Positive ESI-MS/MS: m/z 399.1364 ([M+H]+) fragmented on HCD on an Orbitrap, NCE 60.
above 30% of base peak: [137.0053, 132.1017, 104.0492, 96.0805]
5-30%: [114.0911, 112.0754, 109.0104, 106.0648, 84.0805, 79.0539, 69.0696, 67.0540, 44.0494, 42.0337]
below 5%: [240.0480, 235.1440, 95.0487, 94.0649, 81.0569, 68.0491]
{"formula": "C21H22N2O4S", "smiles": "O=C(C(c1ccccc1)n1sc2ccccc2c1=O)N1CC(CO)C(CO)C1"}
